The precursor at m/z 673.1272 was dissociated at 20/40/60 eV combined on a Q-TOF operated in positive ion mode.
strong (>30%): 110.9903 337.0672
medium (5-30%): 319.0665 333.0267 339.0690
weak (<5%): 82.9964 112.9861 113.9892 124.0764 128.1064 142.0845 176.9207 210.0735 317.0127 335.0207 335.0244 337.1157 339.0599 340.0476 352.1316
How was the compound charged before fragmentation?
[2M+H]+
Formula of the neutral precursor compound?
C15H16N2O3S2
Fragment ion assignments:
337.0672 C15H17N2O3S2+; 110.9903 C5H3OS+
Putative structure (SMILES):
Cc1nc(C2CCN(C(=O)c3ccsc3)CC2)sc1C(=O)O
